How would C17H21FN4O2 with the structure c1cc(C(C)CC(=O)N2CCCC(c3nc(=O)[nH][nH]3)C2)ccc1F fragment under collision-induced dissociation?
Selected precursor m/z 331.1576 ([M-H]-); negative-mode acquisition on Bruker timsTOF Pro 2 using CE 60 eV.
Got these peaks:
abundant, 30-100%:
167.094 [C7H11N4O-]
less abundant, 5-30%:
165.079
low abundance, 0-5%:
80.050 [C5H6N-] 98.035 [C3H4N3O-]
Collision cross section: 188.7
